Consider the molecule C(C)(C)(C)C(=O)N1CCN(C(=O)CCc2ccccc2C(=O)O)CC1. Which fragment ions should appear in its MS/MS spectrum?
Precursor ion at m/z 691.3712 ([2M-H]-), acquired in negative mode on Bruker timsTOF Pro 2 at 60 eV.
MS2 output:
│ ProductMz │ intensity │ annotation │
│ 345.181 │ 999 │ C19H25N2O4- │
│ 169.135 │ 969 │ C9H17N2O- │
│ 131.050 │ 420 │ C9H7O- │
│ 174.092 │ 131 │ C11H12NO- │
│ 100.076 │ 77 │ C5H10NO- │
│ 327.170 │ 53 │ C19H23N2O3- │
│ 301.192 │ 35 │ C18H25N2O2- │
│ 126.092 │ 33 │ C7H12NO- │
│ 103.054 │ 23 │ C8H7- │
Collision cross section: 260.8
